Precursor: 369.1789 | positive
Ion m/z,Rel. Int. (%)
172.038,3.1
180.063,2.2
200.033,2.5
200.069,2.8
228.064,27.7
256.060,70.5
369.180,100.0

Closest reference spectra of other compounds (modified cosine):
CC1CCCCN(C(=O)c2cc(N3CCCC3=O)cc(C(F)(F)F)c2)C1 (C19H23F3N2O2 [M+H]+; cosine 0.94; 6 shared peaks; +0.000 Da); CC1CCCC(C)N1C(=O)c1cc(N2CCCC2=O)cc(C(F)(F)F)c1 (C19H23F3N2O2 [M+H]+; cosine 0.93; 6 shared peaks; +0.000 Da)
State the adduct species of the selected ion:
[M+H]+
Neutral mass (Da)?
368.1712
Which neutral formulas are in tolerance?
C19H23F3N2O2 (+1.3 ppm), C16H24N4O6 (+5.5 ppm), C11H25ClN8O4 (+7.9 ppm), C19H29O5P (-9.9 ppm); 69 CHNOPSFCl formulas within 10 ppm
Provide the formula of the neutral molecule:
C19H23F3N2O2
What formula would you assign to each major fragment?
256.060 C12H9F3NO2+; 228.064 C11H9F3NO+
Give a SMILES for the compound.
CC1(C)CCCN(C(=O)c2cc(N3CCCC3=O)cc(C(F)(F)F)c2)C1
Which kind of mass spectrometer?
Bruker timsTOF Pro 2
Collision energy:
20/40/60 eV combined
Collision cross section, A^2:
187.9
